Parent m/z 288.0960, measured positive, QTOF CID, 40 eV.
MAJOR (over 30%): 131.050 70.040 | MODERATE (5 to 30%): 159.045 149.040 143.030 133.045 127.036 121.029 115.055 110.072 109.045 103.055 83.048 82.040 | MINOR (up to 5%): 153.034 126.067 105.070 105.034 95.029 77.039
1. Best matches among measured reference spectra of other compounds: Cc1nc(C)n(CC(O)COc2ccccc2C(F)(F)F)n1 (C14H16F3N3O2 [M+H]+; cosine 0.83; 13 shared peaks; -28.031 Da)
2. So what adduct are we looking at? [M+H]+
3. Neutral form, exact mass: 287.0882
4. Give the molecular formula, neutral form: C12H12F3N3O2
5. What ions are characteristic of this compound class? 77.039 = phenyl
6. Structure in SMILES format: OC(COc1ccccc1C(F)(F)F)Cn1cnnc1
